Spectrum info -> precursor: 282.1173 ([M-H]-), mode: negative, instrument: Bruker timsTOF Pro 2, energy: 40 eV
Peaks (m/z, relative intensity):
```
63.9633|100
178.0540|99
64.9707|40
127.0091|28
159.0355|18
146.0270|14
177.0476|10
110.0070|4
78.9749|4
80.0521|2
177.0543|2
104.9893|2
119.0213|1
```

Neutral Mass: 283.1242
Formula: C14H21NO3S
Fragments: 178.0540 C6H12NO3S-; 159.0355 C6H9NO2S-; 127.0091 C5H5NOS-; 64.9707 HO2S-; 63.9633 O2S-
Smiles: COC1CCC(NS(=O)(=O)Cc2ccccc2C)C1
